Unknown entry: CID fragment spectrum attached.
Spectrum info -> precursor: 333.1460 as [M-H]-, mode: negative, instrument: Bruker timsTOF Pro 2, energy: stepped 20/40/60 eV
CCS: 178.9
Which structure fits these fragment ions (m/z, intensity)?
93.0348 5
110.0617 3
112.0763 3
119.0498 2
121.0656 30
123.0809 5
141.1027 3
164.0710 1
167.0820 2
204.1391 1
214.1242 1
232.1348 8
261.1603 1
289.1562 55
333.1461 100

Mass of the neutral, [M-H]- basis: 333.1460 + 1.0073 = 334.1533 Da
At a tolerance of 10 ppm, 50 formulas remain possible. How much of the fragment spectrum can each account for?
C10H22N8O3S -0.8 ppm, 100%
C17H22N2O5 +1.2 ppm, 100%
C14H23FN2O6 -2.2 ppm, 100%
Tie-break: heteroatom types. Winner C17H22N2O5 (+1.2 ppm, RDBE 8); runner-up C10H22N8O3S needs more element kinds.
Annotated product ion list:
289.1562 C16H21N2O3-, loss of carbon dioxide (CO2)
232.1348 C14H18NO2-, loss of C3H3NO3
123.0809 C8H11O-, loss of C9H10N2O4
121.0656 C8H9O-, loss of C9H12N2O4
93.0348 C6H5O-, loss of C11H16N2O4
Bond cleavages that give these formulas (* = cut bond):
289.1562 *C1CCC(C(=O)NC)CN1C(=O)c1occ2c1CCCC2
232.1348 *C1CCC(*)N(C(=O)c2occ3c2CCCC3)C1
123.0809 *c1occ2c1CCCC2
121.0656 *c1occ2c1CCCC2
Our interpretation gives (2S,5S)-5-(methylcarbamoyl)-1-(4,5,6,7-tetrahydro-2-benzofuran-1-carbonyl)piperidine-2-carboxylic acid (C17H22N2O5): CNC(=O)C1CCC(C(=O)O)N(C(=O)c2occ3c2CCCC3)C1
Any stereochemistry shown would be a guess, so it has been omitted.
